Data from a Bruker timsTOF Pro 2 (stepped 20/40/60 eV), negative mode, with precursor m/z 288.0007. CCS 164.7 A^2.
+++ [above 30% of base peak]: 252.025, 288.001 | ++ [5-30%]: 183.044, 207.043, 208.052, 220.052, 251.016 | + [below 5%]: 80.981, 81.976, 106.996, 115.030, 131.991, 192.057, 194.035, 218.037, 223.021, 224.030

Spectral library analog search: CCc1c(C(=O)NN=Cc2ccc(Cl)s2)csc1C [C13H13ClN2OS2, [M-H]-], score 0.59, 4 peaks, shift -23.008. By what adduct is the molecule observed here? [M-H]-. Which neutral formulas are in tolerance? C13H8ClN3OS (+1.1 ppm), C10H3N5O6 (-1.2 ppm), C12H8N3O2PS (+1.7 ppm), C10H6ClF6N (-4.6 ppm), C9H6F2N3O4P (+5.5 ppm); 50 CHNOPSFCl formulas within 10 ppm. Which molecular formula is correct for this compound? C13H8ClN3OS. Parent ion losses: ClH (hydrogen chloride) to 252.025. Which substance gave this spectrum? 2-[2-(5-chlorothiophen-2-yl)ethenyl]-3H,4H-pyrido[3,4-d]pyrimidin-4-one. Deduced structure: O=c1[nH]c(C=Cc2ccc(Cl)s2)nc2cnccc12.
